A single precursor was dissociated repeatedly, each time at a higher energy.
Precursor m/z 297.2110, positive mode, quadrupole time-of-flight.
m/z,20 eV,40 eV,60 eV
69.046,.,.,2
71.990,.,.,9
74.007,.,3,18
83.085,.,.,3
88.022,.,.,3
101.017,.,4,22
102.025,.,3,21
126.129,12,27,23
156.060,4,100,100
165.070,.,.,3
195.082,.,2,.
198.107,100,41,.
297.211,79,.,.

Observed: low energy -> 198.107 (C9H16N3S+) base peak; high energy -> 156.060 (C6H10N3S+) base peak.
- Which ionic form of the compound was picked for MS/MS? [M+H]+
- Assign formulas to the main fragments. 198.107 C9H16N3S+; 156.060 C6H10N3S+; 126.129 C8H16N+; 101.017 C3H5N2S+
- Formula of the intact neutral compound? C15H28N4S
- Suggested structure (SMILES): CCc1nsc(N(CCN2CCCCCC2)C(C)C)n1
